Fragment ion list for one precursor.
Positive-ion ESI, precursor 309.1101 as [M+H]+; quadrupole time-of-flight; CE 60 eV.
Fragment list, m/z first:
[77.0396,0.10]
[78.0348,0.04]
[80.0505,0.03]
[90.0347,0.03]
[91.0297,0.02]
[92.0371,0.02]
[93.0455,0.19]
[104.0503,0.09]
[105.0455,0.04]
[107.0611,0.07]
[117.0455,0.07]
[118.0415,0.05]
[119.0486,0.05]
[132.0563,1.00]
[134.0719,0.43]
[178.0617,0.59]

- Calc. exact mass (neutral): 308.1022
- Give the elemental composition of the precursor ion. C15H13N6O2+
- Assign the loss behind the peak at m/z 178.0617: C7H5N3
- Neutral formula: C15H12N6O2
- From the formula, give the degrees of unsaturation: 13
- Give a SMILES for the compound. Cn1cnc2cc(C(=O)OCc3ccc4[nH]nnc4c3)cnc21
- Assigned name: (1H-1,2,3-benzotriazol-5-yl)methyl 3-methyl-3H-imidazo[4,5-b]pyridine-6-carboxylate
